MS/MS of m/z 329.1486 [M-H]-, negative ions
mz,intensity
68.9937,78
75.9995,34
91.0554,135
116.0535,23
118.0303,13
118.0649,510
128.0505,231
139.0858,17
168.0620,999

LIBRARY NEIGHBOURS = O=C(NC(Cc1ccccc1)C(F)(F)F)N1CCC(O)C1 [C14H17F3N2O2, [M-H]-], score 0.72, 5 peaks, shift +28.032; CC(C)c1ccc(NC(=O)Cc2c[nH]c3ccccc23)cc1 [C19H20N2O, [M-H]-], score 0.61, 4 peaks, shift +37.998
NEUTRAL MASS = 330.1555
CANDIDATE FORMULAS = C16H21F3N2O2 (+1.1 ppm), C14H26N4OS2 (+3.2 ppm), C15H23FN2O5 (-9.8 ppm), C12H26O10 (+9.9 ppm); 47 CHNOPSFCl formulas within 10 ppm
FORMULA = C16H21F3N2O2
PRECURSOR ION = C16H20F3N2O2-
FRAGMENTS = 168.0620 C9H8F2N-; 128.0505 C9H6N-; 118.0649 C8H8N-; 91.0554 C7H7-; 75.9995 C2F2N-
GROUPS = alcohol, urea, benzene ring, trifluoromethyl
NAME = 3-(3-hydroxy-2,2-dimethylcyclobutyl)-1-(1,1,1-trifluoro-3-phenylpropan-2-yl)urea
SMILES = CC1(C)C(O)CC1NC(=O)NC(Cc1ccccc1)C(F)(F)F
INSTRUMENT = Bruker timsTOF Pro 2
COLLISION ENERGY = 40 eV
CCS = 174.2
